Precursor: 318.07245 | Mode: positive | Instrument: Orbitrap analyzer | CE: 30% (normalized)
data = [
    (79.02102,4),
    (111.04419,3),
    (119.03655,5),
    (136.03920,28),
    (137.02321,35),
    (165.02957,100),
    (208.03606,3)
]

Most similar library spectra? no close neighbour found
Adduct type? [M+H]+
Formula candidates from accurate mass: C12H11ClF3N5 (-1.1 ppm), C10H7F4N7O (+1.1 ppm), C14H11N3O6 (+1.2 ppm), C7H8F5N7O2 (-2.5 ppm), C12H16NO7P (-4.0 ppm); 33 CHNOPSFCl formulas within 5 ppm
Suggest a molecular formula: C14H11N3O6
Write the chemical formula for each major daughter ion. 165.02957 C7H5N2O3+, 137.02321 C7H5O3+, 136.03920 C7H6NO2+, 119.03655 C7H5NO+
List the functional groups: amide; phenol; nitro; benzene ring
Q: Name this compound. Neuraminidase-IN-1
Elucidated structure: O=C(NN=Cc1ccc(O)c([N+](=O)[O-])c1)c1cc(O)cc(O)c1
